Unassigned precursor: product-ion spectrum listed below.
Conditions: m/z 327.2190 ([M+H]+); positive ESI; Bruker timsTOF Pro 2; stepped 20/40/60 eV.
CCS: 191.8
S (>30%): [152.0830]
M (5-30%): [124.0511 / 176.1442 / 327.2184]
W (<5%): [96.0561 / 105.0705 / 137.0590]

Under [M+H]+, neutral M equals 327.2190 - 1.0073 = 326.2117 Da.
Formula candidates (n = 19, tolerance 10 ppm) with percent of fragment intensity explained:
C16H27FN4O2 -0.2 ppm, 100%
C19H26N4O +3.3 ppm, 100%
C16H30N4OS -7.1 ppm, 100%
Candidate C19H26N4O preferred (+3.3 ppm, RDBE 9); candidates such as C16H27FN4O2 achieve the same coverage only with more heteroatom kinds.
Observed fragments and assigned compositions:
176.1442 C12H18N+, loss of C7H9N3O
152.0830 C7H10N3O+, loss of C12H17N
124.0511 C5H6N3O+, loss of C14H21N
The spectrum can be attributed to N-(3-ethyl-1-methyl-1H-pyrazol-5-yl)-4-(2-methylphenyl)piperidine-1-carboxamide, C19H26N4O, CCc1cc(NC(=O)N2CCC(c3ccccc3C)CC2)n(C)n1.
